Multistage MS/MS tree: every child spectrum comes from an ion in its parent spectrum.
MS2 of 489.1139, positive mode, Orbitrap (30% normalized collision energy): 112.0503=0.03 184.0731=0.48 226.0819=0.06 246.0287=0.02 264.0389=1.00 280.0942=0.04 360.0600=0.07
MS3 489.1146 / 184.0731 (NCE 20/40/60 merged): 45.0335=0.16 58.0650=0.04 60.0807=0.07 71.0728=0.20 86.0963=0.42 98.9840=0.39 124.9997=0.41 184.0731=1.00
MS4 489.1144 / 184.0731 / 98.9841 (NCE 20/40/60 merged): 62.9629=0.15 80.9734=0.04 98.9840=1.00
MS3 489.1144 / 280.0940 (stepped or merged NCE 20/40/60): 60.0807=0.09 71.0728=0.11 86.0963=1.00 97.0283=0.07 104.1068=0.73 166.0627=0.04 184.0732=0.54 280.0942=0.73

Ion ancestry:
C14H27N4O11P2+, minus C9H12N3O7P gives C5H15NO4P+, minus C5H11N gives H4O4P+
ADDUCT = [M]+
FORMULA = C14H27N4O11P2+
SMILES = C[N+](C)(C)CCOP(=O)(O)OP(=O)(O)OCC1OC(n2ccc(N)nc2=O)C(O)C1O
NAME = CDP-choline
REPORTED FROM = Homo sapiens, Caenorhabditis elegans
